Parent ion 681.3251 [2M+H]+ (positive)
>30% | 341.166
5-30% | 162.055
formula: C20H21FN2O2
rdbe: 11
name: N-cyclopropyl-4-acetamido-N-[2-(3-fluorophenyl)ethyl]benzamide
smiles: c1cc(NC(C)=O)ccc1C(=O)N(CCc1cccc(F)c1)C1CC1
instrument: Bruker timsTOF Pro 2
collision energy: 20 eV
ccs: 249.9
